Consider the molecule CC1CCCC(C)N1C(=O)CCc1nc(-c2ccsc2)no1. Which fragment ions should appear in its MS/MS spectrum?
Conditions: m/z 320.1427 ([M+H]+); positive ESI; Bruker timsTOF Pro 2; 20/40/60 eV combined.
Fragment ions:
large (30-100%)	196.1339; 320.1431 [C16H22N3O2S+]; 100.0395
medium (5-30%)	179.0281 [C8H7N2OS+]; 114.1281 [C7H16N+]; 207.0228 [C9H7N2O2S+]; 136.0221; 126.0554; 97.1014 [C7H13+]; 125.0173 [C5H5N2S+]; 72.0444 [C3H6NO+]
small (0-5%)	100.0216
